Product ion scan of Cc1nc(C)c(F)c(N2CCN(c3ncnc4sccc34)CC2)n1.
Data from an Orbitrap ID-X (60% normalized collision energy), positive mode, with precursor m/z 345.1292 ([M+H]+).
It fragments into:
high, > 30 %: 204.059 [C10H10N3S+]
mid, 5–30 %: 70.065 [C4H8N+], 135.001 [C6H3N2S+], 145.064, 155.060, 168.093 [C8H11FN3+], 178.043 [C8H8N3S+], 194.109 [C10H13FN3+]
low, ≤ 5 %: 141.082, 151.032, 176.028 [C8H6N3S+], 189.035
